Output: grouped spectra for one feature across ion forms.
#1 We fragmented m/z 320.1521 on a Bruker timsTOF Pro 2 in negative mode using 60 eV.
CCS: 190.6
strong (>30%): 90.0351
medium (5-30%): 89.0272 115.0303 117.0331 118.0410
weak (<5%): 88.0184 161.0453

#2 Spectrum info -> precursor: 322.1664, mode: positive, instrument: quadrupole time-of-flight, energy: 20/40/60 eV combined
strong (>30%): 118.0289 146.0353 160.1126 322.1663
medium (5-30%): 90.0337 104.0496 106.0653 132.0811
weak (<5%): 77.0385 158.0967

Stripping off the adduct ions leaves 321.1594 from 320.1521 as [M-H]-, 321.1591 from 322.1664 as [M+H]+.
1. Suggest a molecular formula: C18H19N5O
2. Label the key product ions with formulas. from the [M+H]+ precursor, 160.1126 C11H14N+; 146.0353 C7H4N3O+; 132.0811 C9H10N+; 106.0653 C7H8N+; 90.0337 C6H4N+
3. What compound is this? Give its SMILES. O=C(NC1CCN(c2ccccc2)CC1)c1ccc2[nH]nnc2c1
